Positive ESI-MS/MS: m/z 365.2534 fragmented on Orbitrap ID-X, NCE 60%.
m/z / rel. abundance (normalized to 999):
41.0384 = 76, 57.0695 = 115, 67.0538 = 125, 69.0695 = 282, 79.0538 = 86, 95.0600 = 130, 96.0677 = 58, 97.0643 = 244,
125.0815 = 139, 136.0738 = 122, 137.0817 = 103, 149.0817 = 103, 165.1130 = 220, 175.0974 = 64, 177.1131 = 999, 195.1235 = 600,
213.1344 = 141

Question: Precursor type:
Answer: [M+H]+
Question: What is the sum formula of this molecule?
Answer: C19H32N4O3
Question: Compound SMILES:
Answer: CC(C)Cn1c(C2CCCO2)nnc1N1CC(C)OC2(CCOCC2)C1
